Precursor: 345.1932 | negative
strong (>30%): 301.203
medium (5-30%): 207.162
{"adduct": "[M-H]-", "neutral_mass": "346.2005", "candidate_formulas": "C18H26N4O3 (0.0 ppm), C11H26N10OS (-2.0 ppm), C14H30F3N2O2P (+2.2 ppm), C18H29ClF2N2 (+5.0 ppm), C16H25F3N4O (+7.0 ppm); 27 CHNOPSFCl formulas within 10 ppm", "formula": "C18H26N4O3", "fragments": "301.203 C17H25N4O-; 207.162 C11H19N4-", "smiles": "C1CN(C(=O)C2(C(=O)O)CC=CC2)CCC1Cc1n[nH]c(C(C)C)n1", "instrument": "Bruker timsTOF Pro 2", "collision_energy": "20 eV", "ccs": "185.9"}
